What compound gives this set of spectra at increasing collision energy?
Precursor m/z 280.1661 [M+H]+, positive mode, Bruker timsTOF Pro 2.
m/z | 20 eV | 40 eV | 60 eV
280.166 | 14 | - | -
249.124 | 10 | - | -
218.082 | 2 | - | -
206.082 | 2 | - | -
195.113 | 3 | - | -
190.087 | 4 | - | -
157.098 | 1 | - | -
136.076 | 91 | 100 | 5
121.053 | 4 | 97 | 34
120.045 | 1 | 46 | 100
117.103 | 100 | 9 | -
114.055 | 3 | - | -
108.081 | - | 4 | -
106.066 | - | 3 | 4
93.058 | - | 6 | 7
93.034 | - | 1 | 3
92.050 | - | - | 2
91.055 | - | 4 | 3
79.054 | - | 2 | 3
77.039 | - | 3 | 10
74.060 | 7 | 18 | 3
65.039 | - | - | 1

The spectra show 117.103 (C5H13N2O+) as the strongest signal at low energy, with 120.045 (C7H6NO+) taking its place at high energy.
{"fragments": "249.124 C13H17N2O3+, 136.076 C8H10NO+, 121.053 C7H7NO+, 120.045 C7H6NO+, 117.103 C5H13N2O+, 77.039 C6H5+, 74.060 C3H8NO+", "formula": "C14H21N3O3", "smiles": "N(C)C(=O)CCN(C)C(=O)CNc1ccccc1OC"}
